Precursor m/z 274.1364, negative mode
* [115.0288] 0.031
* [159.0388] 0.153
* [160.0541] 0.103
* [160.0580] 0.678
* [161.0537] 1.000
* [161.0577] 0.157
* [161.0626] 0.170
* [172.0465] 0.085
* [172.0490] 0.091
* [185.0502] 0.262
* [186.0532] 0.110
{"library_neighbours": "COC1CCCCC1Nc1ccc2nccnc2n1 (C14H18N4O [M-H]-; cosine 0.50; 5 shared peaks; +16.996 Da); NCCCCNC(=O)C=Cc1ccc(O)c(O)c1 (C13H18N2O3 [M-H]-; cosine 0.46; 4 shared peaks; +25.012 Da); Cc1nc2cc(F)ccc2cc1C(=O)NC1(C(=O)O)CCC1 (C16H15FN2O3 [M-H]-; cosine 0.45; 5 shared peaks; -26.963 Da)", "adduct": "[M-H]-", "candidate_formulas": "C15H18FN3O (+1.0 ppm), C8H15F2N9 (+6.6 ppm), C9H20F3N3O3 (-7.3 ppm); 12 CHNOPSFCl formulas within 10 ppm", "formula": "C15H18FN3O", "precursor_ion": "C15H17FN3O-", "fragments": "172.0465 C10H5FN2-, 161.0537 C9H6FN2-, 160.0580 C10H7FN-, 159.0388 C9H4FN2-", "smiles": "CCN(C)C(=O)C(C)Nc1ccnc2cc(F)ccc12", "instrument": "Bruker timsTOF Pro 2", "collision_energy": "60 eV", "ccs": "163.1"}
